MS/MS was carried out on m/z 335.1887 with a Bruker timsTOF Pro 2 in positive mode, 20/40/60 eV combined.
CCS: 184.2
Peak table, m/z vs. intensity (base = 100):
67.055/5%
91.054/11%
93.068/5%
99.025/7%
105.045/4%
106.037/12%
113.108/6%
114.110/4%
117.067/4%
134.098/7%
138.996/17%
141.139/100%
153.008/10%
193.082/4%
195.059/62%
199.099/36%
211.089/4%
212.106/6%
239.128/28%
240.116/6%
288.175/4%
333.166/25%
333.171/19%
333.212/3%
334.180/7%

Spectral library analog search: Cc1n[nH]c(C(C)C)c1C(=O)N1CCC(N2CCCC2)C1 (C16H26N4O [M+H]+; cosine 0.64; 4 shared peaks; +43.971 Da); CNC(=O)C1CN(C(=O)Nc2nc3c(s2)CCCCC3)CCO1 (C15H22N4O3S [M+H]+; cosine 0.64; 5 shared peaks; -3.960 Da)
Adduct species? [M+H]+
Candidate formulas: C12H26F4N4S (0.0 ppm), C19H27ClN2O (+0.7 ppm), C10H23FN10S (+0.7 ppm), C17H26N4OS (-3.9 ppm), C16H31ClN2OS (-9.4 ppm); 30 CHNOPSFCl formulas within 10 ppm
Formula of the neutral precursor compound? C17H26N4OS
Note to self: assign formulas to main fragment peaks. 334.180 C17H26N4OS+; 240.116 C11H18N3OS+; 195.059 C9H11N2OS+; 141.139 C8H17N2+; 138.996 C5H3N2OS+; 113.108 C6H13N2+; 91.054 C7H7+; 67.055 C5H7+
What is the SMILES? CN1C2CCC1CN(C(=O)Nc1nc3c(s1)CCCCC3)CC2
